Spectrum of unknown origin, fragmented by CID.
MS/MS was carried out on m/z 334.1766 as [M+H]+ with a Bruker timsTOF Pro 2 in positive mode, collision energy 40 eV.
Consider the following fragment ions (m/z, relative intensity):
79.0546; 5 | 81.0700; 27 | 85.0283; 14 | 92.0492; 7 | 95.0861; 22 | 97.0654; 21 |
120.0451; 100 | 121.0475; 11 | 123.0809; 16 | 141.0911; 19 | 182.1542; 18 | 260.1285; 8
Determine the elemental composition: C17H23N3O4. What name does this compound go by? N-{4-[(carbamoylmethyl)carbamoyl]phenyl}-3-(oxan-2-yl)propanamide. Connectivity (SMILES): NC(=O)CNC(=O)c1ccc(NC(=O)CCC2CCCCO2)cc1.
